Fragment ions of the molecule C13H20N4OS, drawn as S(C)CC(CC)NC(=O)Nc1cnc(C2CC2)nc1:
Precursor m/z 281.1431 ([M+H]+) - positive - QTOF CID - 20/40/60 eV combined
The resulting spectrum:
strong (>30%): 162.067
medium (5-30%): 103.058 106.040 108.056 134.035 136.087 281.144
weak (<5%): 79.030 81.046 107.061 109.077 214.101
